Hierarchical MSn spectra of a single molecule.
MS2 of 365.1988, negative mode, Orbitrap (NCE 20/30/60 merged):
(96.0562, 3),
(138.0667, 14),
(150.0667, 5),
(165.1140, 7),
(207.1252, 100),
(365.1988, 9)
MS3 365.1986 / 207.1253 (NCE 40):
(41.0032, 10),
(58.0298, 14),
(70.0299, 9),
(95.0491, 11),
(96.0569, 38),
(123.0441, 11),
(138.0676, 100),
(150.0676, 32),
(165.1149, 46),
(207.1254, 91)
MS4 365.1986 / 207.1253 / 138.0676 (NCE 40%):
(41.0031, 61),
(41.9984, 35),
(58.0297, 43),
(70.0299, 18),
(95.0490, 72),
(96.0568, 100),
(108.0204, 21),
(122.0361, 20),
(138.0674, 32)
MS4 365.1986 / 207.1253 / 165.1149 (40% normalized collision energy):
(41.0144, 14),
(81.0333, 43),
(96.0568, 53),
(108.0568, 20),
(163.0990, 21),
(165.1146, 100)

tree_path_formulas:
C21H25N4O2-, minus C11H10O gives C10H15N4O-, minus C4H7N gives C6H8N3O-
C21H25N4O2-, minus C11H10O gives C10H15N4O-, minus C2H2O gives C8H13N4-
adduct: [M-H]-
formula: C21H26N4O2
smiles: CC(=O)Nc1cn[nH]c1C1CCCN(C(=O)C2CCCc3ccccc32)C1
name: N-{3-[1-(1,2,3,4-tetrahydronaphthalene-1-carbonyl)piperidin-3-yl]-1H-pyrazol-4-yl}acetamide
